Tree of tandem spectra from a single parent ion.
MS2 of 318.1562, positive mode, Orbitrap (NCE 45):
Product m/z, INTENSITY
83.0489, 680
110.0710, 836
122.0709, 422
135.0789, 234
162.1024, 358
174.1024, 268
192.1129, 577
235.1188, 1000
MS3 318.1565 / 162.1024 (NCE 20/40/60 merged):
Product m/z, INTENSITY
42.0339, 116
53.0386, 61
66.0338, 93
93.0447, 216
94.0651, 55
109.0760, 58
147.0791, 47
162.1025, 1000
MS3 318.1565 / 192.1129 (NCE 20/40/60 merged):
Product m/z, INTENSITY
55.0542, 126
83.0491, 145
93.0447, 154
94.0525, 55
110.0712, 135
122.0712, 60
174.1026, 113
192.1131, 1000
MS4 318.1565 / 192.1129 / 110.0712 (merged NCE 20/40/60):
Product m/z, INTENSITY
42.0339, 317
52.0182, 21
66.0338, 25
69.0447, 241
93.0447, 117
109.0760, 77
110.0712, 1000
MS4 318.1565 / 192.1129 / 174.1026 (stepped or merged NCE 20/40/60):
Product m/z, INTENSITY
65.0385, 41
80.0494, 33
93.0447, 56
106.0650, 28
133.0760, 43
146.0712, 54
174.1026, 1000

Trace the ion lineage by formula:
C15H20N5O3+, minus C6H8N2O3 gives C9H12N3+
C15H20N5O3+, minus C5H6N2O2 gives C10H14N3O+, minus C5H6O gives C5H8N3+
C15H20N5O3+, minus C5H6N2O2 gives C10H14N3O+, minus H2O gives C10H12N3+
Name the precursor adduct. [M+H]+. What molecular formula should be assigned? C15H19N5O3. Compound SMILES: Cc1nccc(NC2COCCC2NC(=O)c2cc(C)on2)n1.
